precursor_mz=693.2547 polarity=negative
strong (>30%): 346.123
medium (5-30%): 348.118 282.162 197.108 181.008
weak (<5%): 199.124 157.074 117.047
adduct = [2M-H]-
neutral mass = 347.1304
formula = C17H21N3O3S
name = 1-(4-cyanobenzenesulfonamido)-N-(prop-2-en-1-yl)cyclohexane-1-carboxamide
smiles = C=CCNC(=O)C1(NS(=O)(=O)c2ccc(C#N)cc2)CCCCC1
instrument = Bruker timsTOF Pro 2
collision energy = stepped 20/40/60 eV
